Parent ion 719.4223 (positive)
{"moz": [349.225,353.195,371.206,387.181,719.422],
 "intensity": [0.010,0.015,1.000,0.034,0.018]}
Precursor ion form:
[2M+Na]+
Which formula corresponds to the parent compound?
C18H28N4O3
Which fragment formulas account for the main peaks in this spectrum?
371.206 C18H28N4NaO3+
How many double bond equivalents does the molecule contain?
7
Instrument:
Bruker timsTOF Pro 2
Which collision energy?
stepped 20/40/60 eV
Collision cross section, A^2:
264.4
